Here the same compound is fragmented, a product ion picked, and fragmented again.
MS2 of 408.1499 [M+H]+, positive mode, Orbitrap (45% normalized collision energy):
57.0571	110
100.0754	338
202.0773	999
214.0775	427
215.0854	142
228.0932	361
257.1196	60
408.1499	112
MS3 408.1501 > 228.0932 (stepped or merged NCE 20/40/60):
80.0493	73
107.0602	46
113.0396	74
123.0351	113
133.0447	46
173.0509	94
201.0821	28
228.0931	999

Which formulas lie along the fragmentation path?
C18H23FN5O3S+ -(C5H12N2O3S)-> C13H11FN3+
FORMULA	C18H22FN5O3S
SMILES	CN(C1CN(c2ccc(-c3ccc(F)cc3)nn2)C1)S(=O)(=O)N1CCOCC1
